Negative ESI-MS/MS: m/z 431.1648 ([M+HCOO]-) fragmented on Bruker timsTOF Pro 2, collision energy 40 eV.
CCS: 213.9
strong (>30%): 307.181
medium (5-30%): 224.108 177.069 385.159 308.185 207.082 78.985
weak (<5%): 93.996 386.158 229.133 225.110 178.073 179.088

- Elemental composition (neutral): C21H26N2O3S
- Can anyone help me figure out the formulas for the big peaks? 385.159 C21H25N2O3S-, 307.181 C20H23N2O-, 229.133 C14H17N2O-, 224.108 C15H14NO-, 207.082 C15H11O-, 177.069 C6H13N2O2S-, 93.996 CH4NO2S-, 78.985 CH3O2S-
- Identify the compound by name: N-[(1-methanesulfonylpyrrolidin-3-yl)methyl]-3,3-diphenylpropanamide
- Annotated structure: CS(=O)(=O)N1CCC(CNC(=O)CC(c2ccccc2)c2ccccc2)C1
